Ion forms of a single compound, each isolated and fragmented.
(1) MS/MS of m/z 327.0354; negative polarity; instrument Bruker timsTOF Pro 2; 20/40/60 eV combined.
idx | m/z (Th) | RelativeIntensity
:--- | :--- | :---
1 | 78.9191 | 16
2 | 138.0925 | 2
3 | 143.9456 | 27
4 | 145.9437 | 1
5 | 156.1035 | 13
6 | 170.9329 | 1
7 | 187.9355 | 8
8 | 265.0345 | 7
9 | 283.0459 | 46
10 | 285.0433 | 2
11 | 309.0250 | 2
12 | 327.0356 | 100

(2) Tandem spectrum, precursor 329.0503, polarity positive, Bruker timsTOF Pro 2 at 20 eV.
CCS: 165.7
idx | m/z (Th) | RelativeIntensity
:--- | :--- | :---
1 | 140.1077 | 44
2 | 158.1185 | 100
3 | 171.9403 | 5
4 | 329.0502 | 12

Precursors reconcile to 328.0427 from 327.0354 as [M-H]-; 328.0430 from 329.0503 as [M+H]+.
1. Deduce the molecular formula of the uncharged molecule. C13H17BrN2O3
2. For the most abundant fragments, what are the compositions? from the [M+H]+ precursor, 171.9403 C5H3BrNO+; 158.1185 C8H16NO2+; 140.1077 C8H14NO+
3. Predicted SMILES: O=C(O)CCC1CCCCN1C(=O)c1cc(Br)c[nH]1
